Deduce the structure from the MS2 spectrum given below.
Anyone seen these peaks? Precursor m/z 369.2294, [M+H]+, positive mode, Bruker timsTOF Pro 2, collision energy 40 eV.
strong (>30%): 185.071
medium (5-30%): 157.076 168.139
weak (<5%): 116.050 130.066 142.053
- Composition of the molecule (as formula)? C21H28N4O2
- Proposed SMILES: Cn1cc(-c2cccc(C(=O)NC3CC(N4CCOCC4)C3(C)C)c2)cn1
